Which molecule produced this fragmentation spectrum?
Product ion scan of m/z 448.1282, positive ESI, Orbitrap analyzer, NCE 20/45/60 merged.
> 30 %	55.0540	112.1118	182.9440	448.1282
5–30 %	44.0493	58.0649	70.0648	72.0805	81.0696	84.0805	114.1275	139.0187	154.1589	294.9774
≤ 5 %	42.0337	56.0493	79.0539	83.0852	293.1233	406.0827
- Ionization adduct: [M+H]+
- Chemical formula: C23H27BrFNO2
- Name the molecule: Ro 48-8071
- Assigned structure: C=CCN(C)CCCCCCOc1ccc(C(=O)c2ccc(Br)cc2)c(F)c1
